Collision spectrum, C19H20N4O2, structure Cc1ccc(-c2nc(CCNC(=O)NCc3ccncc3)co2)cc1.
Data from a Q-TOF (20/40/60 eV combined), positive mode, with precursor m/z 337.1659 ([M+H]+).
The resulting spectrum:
91.0547[18%]
109.0768[27%]
118.0660[42%]
119.0499[42%]
131.0864[19%]
158.0972[18%]
174.0919[47%]
186.0924[27%]
203.1184[39%]
229.0977[100%]
337.1661[14%]
CCS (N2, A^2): 179.3
